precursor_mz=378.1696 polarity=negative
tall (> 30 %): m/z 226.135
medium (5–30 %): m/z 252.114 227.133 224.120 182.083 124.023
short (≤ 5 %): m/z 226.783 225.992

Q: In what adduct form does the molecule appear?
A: [M-H]-
Q: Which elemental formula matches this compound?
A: C19H21N7O2
Q: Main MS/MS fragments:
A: 252.114 C15H14N3O-, 226.135 C14H16N3-, 224.120 C14H14N3-
Q: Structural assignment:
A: n1nc(C(=O)N2CCCCC2c2nc(-c3ccccc3)c[nH]2)cn1CC(N)=O
Q: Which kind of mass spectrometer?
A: Bruker timsTOF Pro 2
Q: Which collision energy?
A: 40 eV
Q: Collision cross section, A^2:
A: 286.4
